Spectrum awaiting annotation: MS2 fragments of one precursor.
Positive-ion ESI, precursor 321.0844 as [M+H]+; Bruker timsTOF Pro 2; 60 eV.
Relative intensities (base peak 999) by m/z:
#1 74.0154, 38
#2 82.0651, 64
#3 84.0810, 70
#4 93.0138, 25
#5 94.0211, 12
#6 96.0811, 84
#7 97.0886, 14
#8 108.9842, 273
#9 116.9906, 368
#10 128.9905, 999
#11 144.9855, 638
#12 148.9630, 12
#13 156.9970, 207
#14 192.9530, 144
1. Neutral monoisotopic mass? 320.0762
2. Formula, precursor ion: C13H19ClFN2O2S+
3. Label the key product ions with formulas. 192.9530 C6H3ClFO2S+, 128.9905 C6H3ClF+, 108.9842 C6H2Cl+
4. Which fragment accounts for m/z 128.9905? C6H3ClF+
5. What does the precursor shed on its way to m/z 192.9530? C7H16N2
6. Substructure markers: 84.0810 = tetrahydropyridinium (piperidine type)
7. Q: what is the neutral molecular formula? C13H18ClFN2O2S
8. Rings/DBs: 5
9. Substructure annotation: secondary amine, sulfonamide, benzene ring, piperidine, aryl fluoride, aryl chloride
10. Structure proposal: CNCC1CCN(S(=O)(=O)c2ccc(Cl)cc2F)CC1
11. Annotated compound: {[1-(4-chloro-2-fluorobenzenesulfonyl)piperidin-4-yl]methyl}(methyl)amine
